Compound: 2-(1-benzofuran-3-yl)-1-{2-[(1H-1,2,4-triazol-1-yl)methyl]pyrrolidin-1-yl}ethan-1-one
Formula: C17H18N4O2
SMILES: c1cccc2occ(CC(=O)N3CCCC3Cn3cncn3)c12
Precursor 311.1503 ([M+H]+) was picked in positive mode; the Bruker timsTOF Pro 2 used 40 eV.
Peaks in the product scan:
84.0816/34, 103.0551/2, 131.0499/61, 212.1076/3, 242.1184/100
Collision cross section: 161.6
